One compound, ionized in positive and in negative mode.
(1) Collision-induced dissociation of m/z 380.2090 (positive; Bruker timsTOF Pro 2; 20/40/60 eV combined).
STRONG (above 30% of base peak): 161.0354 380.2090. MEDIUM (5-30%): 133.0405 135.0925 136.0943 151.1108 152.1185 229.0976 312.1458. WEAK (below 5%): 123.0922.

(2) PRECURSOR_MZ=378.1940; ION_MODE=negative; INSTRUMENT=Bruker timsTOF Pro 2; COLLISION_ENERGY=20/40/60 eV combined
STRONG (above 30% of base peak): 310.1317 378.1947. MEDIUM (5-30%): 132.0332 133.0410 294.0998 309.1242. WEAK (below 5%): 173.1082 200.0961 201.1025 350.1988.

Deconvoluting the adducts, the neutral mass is 379.2017 from 380.2090 as [M+H]+; 379.2013 from 378.1940 as [M-H]-.
Elemental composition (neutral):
C21H25N5O2
Fragment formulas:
from the [M+H]+ precursor, 312.1458 C16H18N5O2+, 229.0976 C13H13N2O2+, 161.0354 C8H5N2O2+, 135.0925 C8H11N2+, 133.0405 C7H5N2O+
Which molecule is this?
1-cyclopentyl-N-{[2-(dimethylamino)pyridin-4-yl]methyl}-2-oxo-2,3-dihydro-1H-1,3-benzodiazole-5-carboxamide
What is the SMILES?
CN(C)c1cc(CNC(=O)c2ccc3c(c2)[nH]c(=O)n3C2CCCC2)ccn1
